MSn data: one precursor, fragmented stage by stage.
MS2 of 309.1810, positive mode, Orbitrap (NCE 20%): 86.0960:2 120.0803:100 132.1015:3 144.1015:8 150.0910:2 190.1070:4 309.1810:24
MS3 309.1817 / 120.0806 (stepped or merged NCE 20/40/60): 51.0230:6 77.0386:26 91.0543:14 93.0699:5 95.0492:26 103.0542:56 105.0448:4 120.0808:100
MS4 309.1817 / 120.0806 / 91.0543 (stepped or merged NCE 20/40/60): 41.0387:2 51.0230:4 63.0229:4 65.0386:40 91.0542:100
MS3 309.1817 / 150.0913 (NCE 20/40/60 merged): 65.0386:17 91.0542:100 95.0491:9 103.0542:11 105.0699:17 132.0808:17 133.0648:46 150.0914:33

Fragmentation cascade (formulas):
C16H25N2O4+, minus C8H15NO4 gives C8H10N+, minus CH3N gives C7H7+
C16H25N2O4+, minus C7H13NO3 gives C9H12NO+
1. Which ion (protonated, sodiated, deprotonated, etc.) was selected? [M+H]+
2. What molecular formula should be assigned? C16H24N2O4
3. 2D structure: CC(C)CC(NC(=O)C(O)C(N)Cc1ccccc1)C(=O)O
4. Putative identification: Bestatin
